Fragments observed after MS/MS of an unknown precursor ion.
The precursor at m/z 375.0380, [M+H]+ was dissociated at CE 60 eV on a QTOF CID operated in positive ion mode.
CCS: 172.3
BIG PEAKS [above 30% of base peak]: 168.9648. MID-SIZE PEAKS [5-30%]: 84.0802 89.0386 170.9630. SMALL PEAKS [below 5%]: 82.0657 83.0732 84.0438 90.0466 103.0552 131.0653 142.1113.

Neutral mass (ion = [M+H]+): 375.0380 - 1.0073 = 374.0307 Da.
The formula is C14H19BrN2O3S (+2.0 ppm, RDBE 6).
Working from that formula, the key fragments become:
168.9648 C7H6Br+, loss of C7H14N2O3S
90.0466 C7H6+, loss of C7H14BrN2O3S
89.0386 C7H5+, loss of C7H15BrN2O3S
84.0802 C5H10N+, loss of C9H10BrNO3S; tetrahydropyridinium (piperidine type)
83.0732 C5H9N+, loss of C9H11BrNO3S
82.0657 C5H8N+, loss of C9H12BrNO3S
These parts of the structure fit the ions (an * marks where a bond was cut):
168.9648 *Cc1cccc(Br)c1
90.0466 *Cc1cccc(*)c1
89.0386 *Cc1cccc(*)c1
83.0732 *C1CCCN(*)C1
Top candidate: 1-(3-aminopiperidin-1-yl)-2-[(3-bromophenyl)methanesulfonyl]ethan-1-one, C14H19BrN2O3S, SMILES NC1CCCN(C(=O)CS(=O)(=O)Cc2cccc(Br)c2)C1
